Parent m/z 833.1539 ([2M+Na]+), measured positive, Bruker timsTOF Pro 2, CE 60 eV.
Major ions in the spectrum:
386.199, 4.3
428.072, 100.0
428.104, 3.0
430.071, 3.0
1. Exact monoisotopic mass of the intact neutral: 405.0817
2. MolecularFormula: C18H19N3O4S2
3. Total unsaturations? 11
